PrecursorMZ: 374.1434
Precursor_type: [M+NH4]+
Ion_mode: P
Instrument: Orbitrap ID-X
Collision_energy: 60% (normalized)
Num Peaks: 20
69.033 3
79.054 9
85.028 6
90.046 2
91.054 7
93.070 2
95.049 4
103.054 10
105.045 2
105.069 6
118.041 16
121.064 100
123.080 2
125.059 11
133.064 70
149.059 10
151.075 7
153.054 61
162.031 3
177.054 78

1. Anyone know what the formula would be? C16H20O9
2. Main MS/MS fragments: 177.054 C10H9O3+, 133.064 C9H9O+, 121.064 C8H9O+
3. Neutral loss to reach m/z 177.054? C6H15NO6
4. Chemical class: Carbohydrates and carbohydrate conjugates
5. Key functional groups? carboxylic acid, alcohol, methoxy, glycoside, benzene ring
6. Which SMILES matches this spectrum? O(c1cc(OC)ccc1C=CC(=O)O)C1OC(CO)C(O)C(O)C1O
